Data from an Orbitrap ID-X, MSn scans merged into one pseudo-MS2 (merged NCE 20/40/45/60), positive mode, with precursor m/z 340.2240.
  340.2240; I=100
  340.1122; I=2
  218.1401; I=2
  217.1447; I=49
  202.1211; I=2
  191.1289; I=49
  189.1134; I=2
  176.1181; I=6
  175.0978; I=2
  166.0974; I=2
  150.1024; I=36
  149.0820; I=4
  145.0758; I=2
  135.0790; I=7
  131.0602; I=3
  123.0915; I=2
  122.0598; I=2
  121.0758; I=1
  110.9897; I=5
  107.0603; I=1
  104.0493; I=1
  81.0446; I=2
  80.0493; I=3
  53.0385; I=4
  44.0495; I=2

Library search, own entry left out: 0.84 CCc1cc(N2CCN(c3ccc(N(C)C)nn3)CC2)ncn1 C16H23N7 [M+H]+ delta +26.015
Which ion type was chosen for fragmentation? [M+H]+
Formula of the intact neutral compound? C18H25N7
Interpreted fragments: 217.1447 C12H17N4+; 191.1289 C10H15N4+; 150.1024 C8H12N3+
Suggested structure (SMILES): CCc1cc(N2CCN(c3nccc(N4CCCC4)n3)CC2)ncn1
